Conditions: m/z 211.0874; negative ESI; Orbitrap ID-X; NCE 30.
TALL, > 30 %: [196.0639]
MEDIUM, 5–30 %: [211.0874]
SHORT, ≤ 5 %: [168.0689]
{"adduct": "[M-H]-", "formula": "C13H12N2O", "groups": "methoxy; benzene ring; pyridine; indole", "smiles": "COc1ccc2c(c1)[nH]c1c(C)nccc12", "name": "Harmine"}
